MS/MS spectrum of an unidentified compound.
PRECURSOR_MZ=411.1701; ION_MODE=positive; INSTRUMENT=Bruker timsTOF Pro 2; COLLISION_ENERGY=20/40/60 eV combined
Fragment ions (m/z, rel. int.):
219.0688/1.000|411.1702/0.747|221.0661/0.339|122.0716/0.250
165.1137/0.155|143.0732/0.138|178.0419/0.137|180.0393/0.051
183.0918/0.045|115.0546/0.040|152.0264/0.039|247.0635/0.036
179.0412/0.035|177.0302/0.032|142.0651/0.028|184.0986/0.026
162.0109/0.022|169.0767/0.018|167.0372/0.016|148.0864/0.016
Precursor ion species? [M+H]+. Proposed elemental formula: C21H23ClN6O. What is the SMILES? Cc1nn(-c2ccc(Cl)cc2)c(C)c1CC(=O)N1CCN(c2ncccn2)CC1.
